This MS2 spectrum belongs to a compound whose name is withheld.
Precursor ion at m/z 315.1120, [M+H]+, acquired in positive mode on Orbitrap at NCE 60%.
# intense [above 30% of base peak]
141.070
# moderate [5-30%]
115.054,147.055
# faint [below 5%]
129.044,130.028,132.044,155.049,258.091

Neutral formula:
C20H14N2O2
Report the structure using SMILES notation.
O=C(Cn1cnc2ccccc2c1=O)c1ccc2ccccc2c1
